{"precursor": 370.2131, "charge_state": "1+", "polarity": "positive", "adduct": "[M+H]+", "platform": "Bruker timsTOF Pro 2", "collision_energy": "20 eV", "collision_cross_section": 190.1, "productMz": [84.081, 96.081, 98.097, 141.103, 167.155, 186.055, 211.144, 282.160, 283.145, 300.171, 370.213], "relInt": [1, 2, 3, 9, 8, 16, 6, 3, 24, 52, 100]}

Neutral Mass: 369.2052
Formula: C21H27N3O3
Fragments: 300.171 C17H22N3O2+; 283.145 C17H19N2O2+; 186.055 C11H8NO2+
Smiles: CC(C)C(=O)NCC1CCCN(C(=O)c2nc(C)oc2-c2ccccc2)C1
